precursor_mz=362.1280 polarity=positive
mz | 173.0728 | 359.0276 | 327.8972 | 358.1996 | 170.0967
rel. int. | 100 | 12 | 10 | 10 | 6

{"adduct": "[M+H]+", "formula": "C16H19N5O3S", "groups": "amide, aniline nitrogen, sulfonamide, benzene ring, pyrazole", "smiles": "Cn1cc(C2CC2C(=O)Nc2ccc3c(c2)N(S(N)(=O)=O)CC3)cn1", "instrument": "Bruker timsTOF Pro 2", "collision_energy": "stepped 20/40/60 eV", "ccs": "201.8"}
